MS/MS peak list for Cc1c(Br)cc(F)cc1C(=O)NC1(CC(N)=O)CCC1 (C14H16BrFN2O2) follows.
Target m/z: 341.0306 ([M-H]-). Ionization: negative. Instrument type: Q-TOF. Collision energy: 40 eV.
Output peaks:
# mz|Height
78.919|100.0
125.036|2.7
153.068|2.0
186.957|6.1
228.967|4.2
229.962|7.0
269.994|55.2
281.995|11.6
Ion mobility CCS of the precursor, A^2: 168.0
